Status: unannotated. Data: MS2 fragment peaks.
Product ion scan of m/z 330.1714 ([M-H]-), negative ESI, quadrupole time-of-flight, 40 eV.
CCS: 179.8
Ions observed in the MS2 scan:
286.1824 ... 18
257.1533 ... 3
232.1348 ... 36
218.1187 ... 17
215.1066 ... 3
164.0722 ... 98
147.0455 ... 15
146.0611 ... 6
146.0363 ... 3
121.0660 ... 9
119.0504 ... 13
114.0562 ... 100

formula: C19H25NO4
smiles: O=C(O)C1CCN(C(=O)CCc2cccc(OC3CCCC3)c2)C1
name: 1-{3-[3-(cyclopentyloxy)phenyl]propanoyl}pyrrolidine-3-carboxylic acid
